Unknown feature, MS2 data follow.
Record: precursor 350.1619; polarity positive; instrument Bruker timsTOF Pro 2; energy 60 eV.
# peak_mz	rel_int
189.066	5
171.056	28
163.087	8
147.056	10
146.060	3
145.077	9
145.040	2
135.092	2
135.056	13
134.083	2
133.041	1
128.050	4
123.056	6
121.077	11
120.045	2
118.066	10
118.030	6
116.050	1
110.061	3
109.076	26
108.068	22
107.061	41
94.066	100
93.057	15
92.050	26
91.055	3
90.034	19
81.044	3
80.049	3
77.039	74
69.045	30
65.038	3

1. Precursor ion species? [M+H]+
2. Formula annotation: C19H19N5O2
3. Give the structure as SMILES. c1ccn(CCC(=O)Nc2ccc(NC(=O)Nc3ccccc3)cc2)n1
